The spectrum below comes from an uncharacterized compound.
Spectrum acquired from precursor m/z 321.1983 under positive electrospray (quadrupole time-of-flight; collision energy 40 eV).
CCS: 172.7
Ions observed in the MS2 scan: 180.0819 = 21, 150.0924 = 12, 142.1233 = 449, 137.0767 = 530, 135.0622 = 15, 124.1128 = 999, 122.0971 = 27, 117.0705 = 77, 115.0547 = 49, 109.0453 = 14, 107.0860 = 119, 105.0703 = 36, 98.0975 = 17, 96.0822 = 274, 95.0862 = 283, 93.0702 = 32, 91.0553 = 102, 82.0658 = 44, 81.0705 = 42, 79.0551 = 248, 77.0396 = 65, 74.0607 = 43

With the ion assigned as [M+H]+, the free molecule has mass 321.1983 - 1.0073 = 320.1910.
Formula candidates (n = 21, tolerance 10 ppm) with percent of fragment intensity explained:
C18H25FN2O2 +3.2 ppm, 99%
C18H28N2OS -3.8 ppm, 99%
C11H22F2N8O +8.0 ppm, 96%
C13H23F3N6 -8.1 ppm, 95%
Explained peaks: C18H25FN2O2 ties C18H28N2OS. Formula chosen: C18H25FN2O2 (+3.2 ppm, RDBE 7).
The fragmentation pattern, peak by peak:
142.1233 C8H16NO+, loss of C10H10FNO
137.0767 C9H10F+, loss of C9H16N2O2
124.1128 C8H14N+, loss of C10H12FNO2
96.0822 C6H10N+, loss of C12H16FNO2
95.0862 C7H11+, loss of C11H15FN2O2
Likely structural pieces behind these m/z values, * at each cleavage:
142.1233 *N1CCC(O)CC12CCC2
137.0767 *CCc1ccc(F)cc1C
124.1128 *C1CCN(*)C2(CCC2)C1
Assigned: N-[2-(4-fluoro-2-methylphenyl)ethyl]-8-hydroxy-5-azaspiro[3.5]nonane-5-carboxamide / C18H25FN2O2 / Cc1cc(F)ccc1CCNC(=O)N1CCC(O)CC12CCC2
